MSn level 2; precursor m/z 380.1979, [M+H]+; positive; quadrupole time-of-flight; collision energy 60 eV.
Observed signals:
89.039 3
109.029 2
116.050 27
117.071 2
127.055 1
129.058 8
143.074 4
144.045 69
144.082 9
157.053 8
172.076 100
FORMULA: C22H25N3O3
SMILES: CCn1cc(C(=O)N2CCC(NC(=O)c3ccoc3C)CC2)c2ccccc21
